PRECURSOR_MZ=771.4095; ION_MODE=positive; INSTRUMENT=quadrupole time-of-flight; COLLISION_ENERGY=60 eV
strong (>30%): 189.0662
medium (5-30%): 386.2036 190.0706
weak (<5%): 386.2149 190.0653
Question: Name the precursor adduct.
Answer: [2M+H]+
Question: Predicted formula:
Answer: C21H27N3O4
Question: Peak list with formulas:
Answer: 189.0662 C10H9N2O2+
Question: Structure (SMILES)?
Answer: Cc1ccc(-c2nn(C)cc2C(=O)N2CCC3CC(CC(=O)O)CCC3C2)o1
Question: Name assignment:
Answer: 2-{2-[1-methyl-3-(5-methylfuran-2-yl)-1H-pyrazole-4-carbonyl]-decahydroisoquinolin-6-yl}acetic acid
